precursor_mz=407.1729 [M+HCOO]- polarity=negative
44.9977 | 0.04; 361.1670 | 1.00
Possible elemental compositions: C18H31FO2S2 (-0.7 ppm), C21H22N4O2 (+1.2 ppm), C16H25F3N4S (-1.4 ppm), C14H28F2O8 (-1.5 ppm), C15H28Cl2N6 (-1.5 ppm); 35 CHNOPSFCl formulas within 5 ppm. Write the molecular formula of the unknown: C21H22N4O2. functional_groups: amide, benzene ring, imidazole. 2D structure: Cc1cc(C)cc(C(=O)NCC(=O)NCc2ccccc2-n2ccnc2)c1. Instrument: Orbitrap ID-X. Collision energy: 20% (normalized).
